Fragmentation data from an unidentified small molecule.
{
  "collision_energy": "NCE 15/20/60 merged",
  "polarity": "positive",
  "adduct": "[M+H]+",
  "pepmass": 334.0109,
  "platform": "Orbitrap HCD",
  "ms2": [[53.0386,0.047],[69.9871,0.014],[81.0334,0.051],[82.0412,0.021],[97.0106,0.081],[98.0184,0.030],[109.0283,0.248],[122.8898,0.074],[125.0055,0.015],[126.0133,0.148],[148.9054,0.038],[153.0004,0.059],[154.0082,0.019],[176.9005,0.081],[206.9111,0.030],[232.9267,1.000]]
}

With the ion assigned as [M+H]+, the free molecule has mass 334.0109 - 1.0073 = 333.0036.
Allowing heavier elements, C12H16BrNO3S fits at +0.6 ppm (RDBE 5).
Sub-formulas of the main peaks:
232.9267 C7H6BrO2S+, loss of C5H11NO
176.9005 C4H2BrOS+, loss of C8H15NO2
153.0004 C7H5O2S+, loss of C5H12BrNO
126.0133 C6H6OS+, loss of C6H11BrNO2
97.0106 C5H5S+, loss of C7H12BrNO3
Which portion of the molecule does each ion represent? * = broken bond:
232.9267 *Cc1sc(Br)c2c1OCCO2
153.0004 *Cc1sc(*)c2c1OCCO2
Structure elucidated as Brc1sc(CNCC2CCOC2)c2c1OCCO2; its formula is C12H16BrNO3S.
